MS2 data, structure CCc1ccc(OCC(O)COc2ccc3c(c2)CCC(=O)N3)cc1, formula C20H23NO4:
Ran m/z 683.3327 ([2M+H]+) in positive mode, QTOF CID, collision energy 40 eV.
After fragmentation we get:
# MAJOR (above 30% of base peak)
342.1711
# MODERATE (5-30%)
161.0970; 202.0859
# MINOR (below 5%)
164.0708
